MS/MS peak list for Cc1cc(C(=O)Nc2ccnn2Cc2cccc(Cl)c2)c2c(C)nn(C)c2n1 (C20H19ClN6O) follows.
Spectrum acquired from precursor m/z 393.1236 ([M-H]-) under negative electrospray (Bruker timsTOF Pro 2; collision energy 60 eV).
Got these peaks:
mz[145.065]=100.0
mz[108.021]=80.8
mz[160.089]=78.0
mz[224.094]=67.9
mz[228.088]=12.0
mz[267.101]=9.6
mz[117.044]=5.4
mz[117.048]=4.8
